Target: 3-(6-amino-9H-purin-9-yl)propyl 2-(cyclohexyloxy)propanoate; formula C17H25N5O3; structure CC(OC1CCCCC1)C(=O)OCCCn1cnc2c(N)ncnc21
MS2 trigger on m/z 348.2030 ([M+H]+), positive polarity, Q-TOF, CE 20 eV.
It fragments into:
> 30 %: 266.1252 [C11H16N5O3+], 176.0935 [C8H10N5+], 348.2039 [C17H26N5O3+]
5–30 %: 194.1040 [C8H12N5O+]
≤ 5 %: 83.0860 [C6H11+], 131.0708 [C6H11O3+]
Collision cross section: 182.9
